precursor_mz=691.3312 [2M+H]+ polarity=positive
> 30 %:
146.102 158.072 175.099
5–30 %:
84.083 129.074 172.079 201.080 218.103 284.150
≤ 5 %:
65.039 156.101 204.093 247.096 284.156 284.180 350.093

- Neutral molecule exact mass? 345.1623
- Based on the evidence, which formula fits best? C17H23N5OS
- Peak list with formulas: 175.099 C9H11N4+; 158.072 C9H8N3+; 146.102 C7H16NS+
- Connectivity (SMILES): CCSC1CCC(NC(=O)NCc2cccc(-n3cncn3)c2)C1
- Instrument: Bruker timsTOF Pro 2
- Collision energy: 60 eV
- Collision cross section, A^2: 253.7
